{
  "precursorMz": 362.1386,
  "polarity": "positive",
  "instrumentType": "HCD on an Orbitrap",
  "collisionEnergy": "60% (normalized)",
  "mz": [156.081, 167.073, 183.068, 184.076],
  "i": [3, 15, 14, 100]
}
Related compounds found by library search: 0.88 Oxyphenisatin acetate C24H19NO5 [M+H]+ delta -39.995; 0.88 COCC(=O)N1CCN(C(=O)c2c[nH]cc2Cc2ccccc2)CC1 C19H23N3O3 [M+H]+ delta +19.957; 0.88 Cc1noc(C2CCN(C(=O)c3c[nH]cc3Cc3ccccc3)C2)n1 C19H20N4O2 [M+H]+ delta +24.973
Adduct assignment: [M+H]+
Formulas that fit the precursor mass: C22H19NO4 (-0.2 ppm), C15H19N7O2S (-2.1 ppm), C15H25ClN3O3P (-2.4 ppm), C13H25ClFNO7 (+2.7 ppm), C16H25Cl2N3O2 (-2.9 ppm); 43 CHNOPSFCl formulas within 5 ppm
Best-fit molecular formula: C22H19NO4
Major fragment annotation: 184.076 C12H10NO+; 183.068 C12H9NO+; 167.073 C12H9N+
What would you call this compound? bisacodyl
What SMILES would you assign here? CC(=O)Oc1ccc(C(c2ccc(OC(C)=O)cc2)c2ccccn2)cc1
